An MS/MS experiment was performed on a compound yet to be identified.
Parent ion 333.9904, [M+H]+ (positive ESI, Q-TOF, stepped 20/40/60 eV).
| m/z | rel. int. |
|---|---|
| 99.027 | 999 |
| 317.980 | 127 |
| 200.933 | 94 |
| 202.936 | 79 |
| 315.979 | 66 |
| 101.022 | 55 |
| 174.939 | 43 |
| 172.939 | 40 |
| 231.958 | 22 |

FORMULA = C12H13BrFNO2S
SMILES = O=C(NCC1(O)CCSC1)c1cc(Br)ccc1F
NAME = 5-bromo-2-fluoro-N-[(3-hydroxythiolan-3-yl)methyl]benzamide
